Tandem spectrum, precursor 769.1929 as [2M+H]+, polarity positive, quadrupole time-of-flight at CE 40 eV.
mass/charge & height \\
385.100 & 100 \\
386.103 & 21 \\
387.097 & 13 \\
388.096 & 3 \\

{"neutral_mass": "384.0926", "formula": "C15H20N4O4S2", "precursor_ion": "C30H41N8O8S4+"}
